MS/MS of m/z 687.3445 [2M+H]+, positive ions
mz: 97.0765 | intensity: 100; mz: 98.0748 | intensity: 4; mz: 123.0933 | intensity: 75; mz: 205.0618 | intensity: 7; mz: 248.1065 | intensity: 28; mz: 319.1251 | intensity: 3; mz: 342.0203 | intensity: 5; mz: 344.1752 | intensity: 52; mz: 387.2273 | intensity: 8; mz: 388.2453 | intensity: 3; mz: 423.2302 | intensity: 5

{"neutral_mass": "343.1678", "formula": "C14H25N5O3S", "fragments": "344.1752 C14H26N5O3S+; 123.0933 C7H11N2+; 97.0765 C5H9N2+", "groups": "sulfonamide, urea, piperidine, pyrazole", "name": "3-[1-(1,5-dimethyl-1H-pyrazol-4-yl)ethyl]-1-(1-methanesulfonylpiperidin-4-yl)urea", "smiles": "Cc1c(C(C)NC(=O)NC2CCN(S(C)(=O)=O)CC2)cnn1C", "instrument": "Bruker timsTOF Pro 2", "collision_energy": "40 eV", "ccs": "242.7"}
